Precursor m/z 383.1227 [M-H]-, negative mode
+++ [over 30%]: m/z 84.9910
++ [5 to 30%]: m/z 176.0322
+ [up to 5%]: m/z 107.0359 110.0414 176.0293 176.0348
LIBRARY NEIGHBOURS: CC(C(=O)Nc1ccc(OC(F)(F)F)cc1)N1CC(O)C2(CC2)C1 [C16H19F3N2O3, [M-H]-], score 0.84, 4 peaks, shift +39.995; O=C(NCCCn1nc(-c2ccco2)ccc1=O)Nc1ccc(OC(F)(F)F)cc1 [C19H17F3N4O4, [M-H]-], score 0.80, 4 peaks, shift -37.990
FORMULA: C18H19F3N2O4
FRAGMENTS: 84.9910 CF3O-
SMILES: COc1ccc(CCNC(=O)Nc2ccc(OC(F)(F)F)cc2)cc1OC
INSTRUMENT: Bruker timsTOF Pro 2
COLLISION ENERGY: 60 eV
CCS: 187.3
